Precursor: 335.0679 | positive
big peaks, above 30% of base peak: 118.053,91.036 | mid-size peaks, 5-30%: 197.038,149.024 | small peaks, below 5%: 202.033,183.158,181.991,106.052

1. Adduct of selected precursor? [M+H]+
2. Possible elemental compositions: C14H17F2O3PS (+0.6 ppm), C13H13F3N2O3S (+2.2 ppm), C10H11F5N2O5 (+5.4 ppm), C13H16ClF5S (+7.4 ppm); 105 CHNOPSFCl formulas within 10 ppm
3. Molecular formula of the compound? C13H13F3N2O3S
4. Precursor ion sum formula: C13H14F3N2O3S+
5. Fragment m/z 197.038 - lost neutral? C5H5F3O
6. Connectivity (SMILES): CC(Cc1nc(-c2ccc(S(C)(=O)=O)cc2)no1)C(F)(F)F
7. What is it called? 3-(4-methanesulfonylphenyl)-5-(3,3,3-trifluoro-2-methylpropyl)-1,2,4-oxadiazole
8. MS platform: Bruker timsTOF Pro 2
9. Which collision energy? 40 eV
